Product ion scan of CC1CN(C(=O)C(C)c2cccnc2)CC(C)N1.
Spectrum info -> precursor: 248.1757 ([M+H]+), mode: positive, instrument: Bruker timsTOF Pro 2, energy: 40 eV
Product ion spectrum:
# Strong [above 30% of base peak]
106.0653 [C7H8N+]
# Medium [5-30%]
78.0340 [C5H4N+], 79.0417 [C5H5N+], 98.0964 [C6H12N+], 108.0804 [C7H10N+], 115.1231 [C6H15N2+], 134.0600 [C8H8NO+]
# Weak [below 5%]
77.0389 [C6H5+], 79.0543 [C6H7+], 80.0494 [C5H6N+], 93.0573 [C6H7N+], 113.1075 [C6H13N2+], 191.1163 [C11H15N2O+]
